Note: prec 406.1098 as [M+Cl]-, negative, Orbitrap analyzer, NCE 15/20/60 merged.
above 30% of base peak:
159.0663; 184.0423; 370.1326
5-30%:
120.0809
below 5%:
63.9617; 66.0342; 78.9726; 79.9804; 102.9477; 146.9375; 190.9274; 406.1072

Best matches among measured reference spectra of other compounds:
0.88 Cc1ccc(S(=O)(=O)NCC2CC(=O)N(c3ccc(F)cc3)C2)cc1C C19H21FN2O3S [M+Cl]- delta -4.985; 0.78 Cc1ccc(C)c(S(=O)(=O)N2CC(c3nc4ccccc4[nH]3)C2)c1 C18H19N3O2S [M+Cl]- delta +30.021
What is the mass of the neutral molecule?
371.1416
Formula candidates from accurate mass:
C12H24Cl2FN7O (+0.2 ppm), C12H26ClN5O4S (+2.7 ppm), C18H21N5O2S (-3.2 ppm); 39 CHNOPSFCl formulas within 5 ppm
Which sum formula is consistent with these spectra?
C18H21N5O2S
Which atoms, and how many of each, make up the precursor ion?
C18H21ClN5O2S-
Assigned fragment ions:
370.1326 C18H20N5O2S-; 159.0663 C8H7N4-; 79.9804 H2NO2S-; 66.0342 C4H4N-
Which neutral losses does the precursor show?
ClH (hydrogen chloride) to 370.1326
Which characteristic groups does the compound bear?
sulfonamide; benzene ring
Library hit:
N-(2-((6-(1H-pyrrol-1-yl)pyridazin-3-yl)amino)ethyl)-2,5-dimethylbenzenesulfonamide
Top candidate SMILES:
Cc1ccc(C)c(S(=O)(=O)NCCNc2ccc(-n3cccc3)nn2)c1
